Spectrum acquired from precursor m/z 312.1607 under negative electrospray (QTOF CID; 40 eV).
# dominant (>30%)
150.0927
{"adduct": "[M-H]-", "candidate_formulas": "C10H25FN5O3P (+0.2 ppm), C19H23NO3 (+0.6 ppm), C12H20FN7O2 (+5.5 ppm), C13H28ClNO5 (+7.6 ppm), C11H24FN3O6 (+9.8 ppm); 27 CHNOPSFCl formulas within 10 ppm", "formula": "C19H23NO3", "smiles": "CC(CNC(=O)C1CC2C=CC1CC2)(C(=O)O)c1ccccc1"}
